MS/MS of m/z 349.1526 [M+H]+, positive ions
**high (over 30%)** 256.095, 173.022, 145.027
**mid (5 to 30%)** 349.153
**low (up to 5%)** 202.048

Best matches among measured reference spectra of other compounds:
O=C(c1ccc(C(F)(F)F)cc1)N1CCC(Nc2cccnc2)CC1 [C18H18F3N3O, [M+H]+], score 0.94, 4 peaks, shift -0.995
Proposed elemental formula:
C19H19F3N2O
Interpreted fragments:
256.095 C13H13F3NO+, 173.022 C8H4F3O+, 145.027 C7H4F3+
Translate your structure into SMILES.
O=C(c1ccc(C(F)(F)F)cc1)N1CCCC(Nc2ccccc2)C1
Instrument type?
Bruker timsTOF Pro 2
Energy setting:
stepped 20/40/60 eV
Collision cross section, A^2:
182.7
